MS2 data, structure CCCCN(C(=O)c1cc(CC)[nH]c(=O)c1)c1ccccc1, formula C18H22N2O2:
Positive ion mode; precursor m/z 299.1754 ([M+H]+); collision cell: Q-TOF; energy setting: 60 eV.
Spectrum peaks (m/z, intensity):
  Ion m/z         I Annotation
=============================
  77.0388       365     C6H5+
  79.0543       186     C6H7+
  80.0496        92    C5H6N+
  92.0503        65    C6H6N+
  94.0660        88    C6H8N+
 104.0502       254    C7H6N+
 105.0580       384    C7H7N+
 106.0654       211    C7H8N+
 108.0451        80   C6H6NO+
 118.0661        59    C8H8N+
 122.0610       280   C7H8NO+
 123.0686      1000   C7H9NO+
